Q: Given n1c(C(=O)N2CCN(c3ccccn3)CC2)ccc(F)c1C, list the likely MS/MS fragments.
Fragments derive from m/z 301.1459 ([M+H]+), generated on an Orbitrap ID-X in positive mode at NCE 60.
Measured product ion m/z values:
DOMINANT [30-100%] | 128.0505
INTERMEDIATE [5-30%] | 110.0399 121.0759 137.0509 156.0455 181.0773
MINOR [0-5%] | 45.0333 83.0289 96.0441 138.0349
